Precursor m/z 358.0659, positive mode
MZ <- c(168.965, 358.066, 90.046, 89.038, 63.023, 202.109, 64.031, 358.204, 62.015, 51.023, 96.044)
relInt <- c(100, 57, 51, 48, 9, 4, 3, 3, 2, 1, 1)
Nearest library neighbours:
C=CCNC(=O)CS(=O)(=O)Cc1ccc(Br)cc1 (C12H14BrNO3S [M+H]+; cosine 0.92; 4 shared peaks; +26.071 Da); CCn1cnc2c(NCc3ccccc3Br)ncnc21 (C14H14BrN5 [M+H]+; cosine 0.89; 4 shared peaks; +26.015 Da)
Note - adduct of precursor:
[M+H]+
Molecular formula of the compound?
C16H16BrN5
Connectivity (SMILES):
Cc1cc(C)n(-c2ccnc(NCc3ccc(Br)cc3)n2)n1
MS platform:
Orbitrap ID-X, MSn scans merged into one pseudo-MS2
Collision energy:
NCE 20/40/45/60 merged
